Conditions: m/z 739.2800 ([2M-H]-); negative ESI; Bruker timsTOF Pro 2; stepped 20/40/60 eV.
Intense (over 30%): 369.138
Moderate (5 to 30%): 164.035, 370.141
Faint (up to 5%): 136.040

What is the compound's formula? C19H19FN4O3. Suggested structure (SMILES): Cc1cc(O)cc(=O)n1CC(=O)N1CCN(c2ccc(C#N)cc2F)CC1. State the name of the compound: 3-fluoro-4-{4-[2-(4-hydroxy-6-methyl-2-oxo-1,2-dihydropyridin-1-yl)acetyl]piperazin-1-yl}benzonitrile.
